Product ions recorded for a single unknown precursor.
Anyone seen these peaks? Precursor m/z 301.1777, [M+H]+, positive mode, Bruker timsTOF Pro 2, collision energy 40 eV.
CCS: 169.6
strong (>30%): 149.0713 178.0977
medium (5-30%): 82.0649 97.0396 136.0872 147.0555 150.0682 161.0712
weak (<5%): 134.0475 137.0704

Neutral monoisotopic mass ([M+H]+): 301.1777 - 1.0073 = 300.1704 Da
Of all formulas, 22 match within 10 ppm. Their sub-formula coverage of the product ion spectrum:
C7H22ClFN10 +0.9 ppm, 87%
C15H20N6O +1.9 ppm, 100%
C12H21FN6O2 -1.9 ppm, 87%
C13H25N4O2P -3.6 ppm, 87%
Taking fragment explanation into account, C15H20N6O ranks highest (+1.9 ppm; RDBE 9).
The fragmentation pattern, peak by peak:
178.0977 C9H12N3O+, loss of C6H9N3
161.0712 C9H9N2O+, loss of C6H12N4
150.0682 C7H8N3O+, loss of C8H13N3
149.0713 C8H9N2O+, loss of C7H12N4
147.0555 C8H7N2O+, loss of C7H14N4
136.0872 C7H10N3+, loss of C8H11N3O
97.0396 C4H5N2O+, loss of C11H16N4
Observed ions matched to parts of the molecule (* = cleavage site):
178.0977 *CN1CCCC1c1ccc(O)nn1
149.0713 *CCCC(*)c1ccc(O)nn1
147.0555 *CCCC(*)c1ccc(O)nn1
136.0872 *Cc1nc(C2CC2)nn1C
Pretty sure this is Cn1nc(C2CC2)nc1CN1CCCC1c1ccc(O)nn1 - formula checks out as C15H20N6O.
